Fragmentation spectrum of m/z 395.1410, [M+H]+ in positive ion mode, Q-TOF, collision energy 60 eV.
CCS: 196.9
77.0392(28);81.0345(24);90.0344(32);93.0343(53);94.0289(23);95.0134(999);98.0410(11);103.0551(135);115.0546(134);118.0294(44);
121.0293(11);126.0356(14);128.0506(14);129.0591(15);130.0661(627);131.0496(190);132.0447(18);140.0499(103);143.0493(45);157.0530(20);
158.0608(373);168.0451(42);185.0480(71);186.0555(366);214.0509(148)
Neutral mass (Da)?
394.1329
Formula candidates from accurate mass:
C16H24ClF5O3 (+0.8 ppm), C22H19FN2O4 (+2.1 ppm), C12H25F2N2O8P (+5.2 ppm), C21H27ClO3S (-8.2 ppm); 158 CHNOPSFCl formulas within 10 ppm
Q: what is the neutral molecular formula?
C22H19FN2O4
Candidate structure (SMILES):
O=C(Nc1cc(F)ccc1OCC1CC1)c1cccc(NC(=O)c2ccco2)c1
